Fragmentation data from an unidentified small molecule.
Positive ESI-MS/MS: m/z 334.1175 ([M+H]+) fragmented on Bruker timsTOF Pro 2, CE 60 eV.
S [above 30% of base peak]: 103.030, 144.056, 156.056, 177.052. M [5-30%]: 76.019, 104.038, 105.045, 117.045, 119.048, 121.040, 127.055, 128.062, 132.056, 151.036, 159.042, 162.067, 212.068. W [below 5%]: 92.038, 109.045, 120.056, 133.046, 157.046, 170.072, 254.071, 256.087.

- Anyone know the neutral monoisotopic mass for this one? 333.1089
- Give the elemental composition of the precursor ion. C17H15F3N3O+
- Give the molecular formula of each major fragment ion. 162.067 C8H8N3O+; 151.036 C9H5F2+; 117.045 C7H5N2+
- What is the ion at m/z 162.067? C8H8N3O+
- Neutral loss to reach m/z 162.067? C9H7F3
- So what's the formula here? C17H14F3N3O
- What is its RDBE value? 11
- Which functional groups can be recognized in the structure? alcohol, aniline nitrogen, nitrile, benzene ring, pyridine, pyrrolidine, trifluoromethyl
- Inferred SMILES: N#Cc1ccc(N2CC(O)CC2c2cccc(C(F)(F)F)c2)nc1
